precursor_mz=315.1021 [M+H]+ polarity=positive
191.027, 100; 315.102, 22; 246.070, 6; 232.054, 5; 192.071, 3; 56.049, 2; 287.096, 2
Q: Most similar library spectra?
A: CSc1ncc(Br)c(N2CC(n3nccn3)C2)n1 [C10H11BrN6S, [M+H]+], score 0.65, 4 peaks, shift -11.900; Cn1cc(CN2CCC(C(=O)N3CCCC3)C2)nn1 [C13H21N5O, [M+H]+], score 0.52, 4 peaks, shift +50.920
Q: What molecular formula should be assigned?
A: C14H14N6OS
Q: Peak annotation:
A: 246.070 C12H12N3OS+, 232.054 C11H10N3OS+, 191.027 C9H7N2OS+
Q: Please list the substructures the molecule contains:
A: amide; thiazole
Q: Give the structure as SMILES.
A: Cc1nc(-n2cccc2)sc1C(=O)N1CC(n2ccnn2)C1
Q: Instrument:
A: Orbitrap ID-X
Q: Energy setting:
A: NCE 20%
